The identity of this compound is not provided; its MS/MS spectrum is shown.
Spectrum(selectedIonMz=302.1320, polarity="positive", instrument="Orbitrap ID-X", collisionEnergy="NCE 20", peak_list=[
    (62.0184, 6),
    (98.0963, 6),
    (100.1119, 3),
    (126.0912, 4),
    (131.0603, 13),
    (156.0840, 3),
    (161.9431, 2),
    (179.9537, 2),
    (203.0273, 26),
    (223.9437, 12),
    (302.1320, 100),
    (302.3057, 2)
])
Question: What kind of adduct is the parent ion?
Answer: [M+H]+
Question: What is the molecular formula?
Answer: C16H19N3OS
Question: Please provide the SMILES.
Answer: O=C(CSc1ncnc2ccccc12)N1CCCCCC1
